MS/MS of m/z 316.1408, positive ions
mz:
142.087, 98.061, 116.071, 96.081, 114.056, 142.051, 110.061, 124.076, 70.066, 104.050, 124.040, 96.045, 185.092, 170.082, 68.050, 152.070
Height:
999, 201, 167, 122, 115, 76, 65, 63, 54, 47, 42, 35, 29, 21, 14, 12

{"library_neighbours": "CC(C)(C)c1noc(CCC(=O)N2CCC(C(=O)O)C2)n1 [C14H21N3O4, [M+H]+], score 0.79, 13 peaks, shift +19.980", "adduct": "[M+H]+", "neutral_mass": "315.1331", "candidate_formulas": "C15H17N5O3 (+1.2 ppm), C10H20F3N5OS (-1.7 ppm), C12H21N5O3S (-9.5 ppm); 35 CHNOPSFCl formulas within 10 ppm", "formula": "C15H17N5O3", "precursor_ion": "C15H18N5O3+", "rdbe": "10", "smiles": "CC(C(=O)N1CCC(C(=O)O)C1)n1nnc(-c2ccccc2)n1", "name": "1-[2-(5-phenyl-2H-1,2,3,4-tetrazol-2-yl)propanoyl]pyrrolidine-3-carboxylic acid", "instrument": "Bruker timsTOF Pro 2", "collision_energy": "40 eV", "ccs": "175.8"}
